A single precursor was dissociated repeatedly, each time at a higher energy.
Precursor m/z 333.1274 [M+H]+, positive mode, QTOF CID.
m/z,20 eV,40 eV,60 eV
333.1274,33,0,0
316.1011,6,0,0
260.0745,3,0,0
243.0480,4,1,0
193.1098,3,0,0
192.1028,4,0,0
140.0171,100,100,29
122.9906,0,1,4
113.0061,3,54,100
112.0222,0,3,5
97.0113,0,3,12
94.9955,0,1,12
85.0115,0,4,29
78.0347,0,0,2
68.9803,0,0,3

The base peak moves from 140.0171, C6H6NOS+, at the lowest energy to 113.0061, C5H5OS+, at the highest.
What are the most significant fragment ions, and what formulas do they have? 140.0171 C6H6NOS+, 113.0061 C5H5OS+, 97.0113 C5H5S+, 94.9955 C5H3S+, 85.0115 C4H5S+. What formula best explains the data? C17H20N2O3S. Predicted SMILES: O1CCN(Cc2cc(C(N)=O)cs2)CC1c1cccc(OC)c1.
